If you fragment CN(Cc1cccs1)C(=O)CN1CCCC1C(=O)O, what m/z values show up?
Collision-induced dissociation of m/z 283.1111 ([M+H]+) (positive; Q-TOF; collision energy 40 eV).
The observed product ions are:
97.0118	100	C5H5S+
100.0768	46	C5H10NO+
128.0719	34	C6H10NO2+
70.0670	6	C4H8N+
82.0665	5	C5H8N+
